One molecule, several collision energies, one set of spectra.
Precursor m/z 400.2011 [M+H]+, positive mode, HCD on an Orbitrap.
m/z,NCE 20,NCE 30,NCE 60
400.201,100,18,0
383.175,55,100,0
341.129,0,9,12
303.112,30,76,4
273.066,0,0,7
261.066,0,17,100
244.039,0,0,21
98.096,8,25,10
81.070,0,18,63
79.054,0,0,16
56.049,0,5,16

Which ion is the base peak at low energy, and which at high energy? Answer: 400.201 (C20H27ClN7+) and 261.066 (C11H10ClN6+), respectively.
Which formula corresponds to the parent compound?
C20H26ClN7
Inferred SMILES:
CC(C)n1cnc2c(Nc3cccc(Cl)c3)nc(NC3CCCCC3N)nc21
